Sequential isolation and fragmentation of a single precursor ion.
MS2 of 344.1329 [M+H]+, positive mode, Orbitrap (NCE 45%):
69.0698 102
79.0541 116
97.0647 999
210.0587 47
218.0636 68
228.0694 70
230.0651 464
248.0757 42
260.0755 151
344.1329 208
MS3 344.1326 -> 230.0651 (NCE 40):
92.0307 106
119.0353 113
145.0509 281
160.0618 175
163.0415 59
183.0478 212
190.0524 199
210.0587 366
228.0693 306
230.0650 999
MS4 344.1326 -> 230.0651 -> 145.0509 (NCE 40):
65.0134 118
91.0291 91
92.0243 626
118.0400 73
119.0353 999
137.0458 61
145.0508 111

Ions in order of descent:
C14H17F3N5O2+ -(C6H10O2)-> C8H7F3N5+ -(CH2F3N)-> C7H5N4+
FORMULA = C14H16F3N5O2
SMILES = FC(F)(F)c1nc(N2CCOC3(CCCOC3)C2)c2[nH]cnc2n1
